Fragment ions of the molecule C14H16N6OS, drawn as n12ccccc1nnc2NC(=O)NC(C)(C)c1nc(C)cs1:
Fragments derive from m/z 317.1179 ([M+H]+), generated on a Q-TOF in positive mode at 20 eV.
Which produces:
pic 140.053 / 82
pic 157.080 / 23
pic 161.046 / 100
pic 178.072 / 13
